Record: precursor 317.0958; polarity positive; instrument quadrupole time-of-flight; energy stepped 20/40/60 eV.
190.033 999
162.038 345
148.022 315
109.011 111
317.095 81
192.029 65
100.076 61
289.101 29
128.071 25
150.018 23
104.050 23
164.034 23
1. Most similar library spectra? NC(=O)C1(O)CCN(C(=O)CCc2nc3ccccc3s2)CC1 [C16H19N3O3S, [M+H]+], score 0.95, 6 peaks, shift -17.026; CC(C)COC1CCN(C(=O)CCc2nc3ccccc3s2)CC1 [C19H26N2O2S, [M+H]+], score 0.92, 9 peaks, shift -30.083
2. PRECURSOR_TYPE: [M+H-NH3]+
3. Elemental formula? C16H19N3O3S
4. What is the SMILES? CC(C)(CNC(=O)C12CCC(=O)N1c1ccccc1S2)C(N)=O
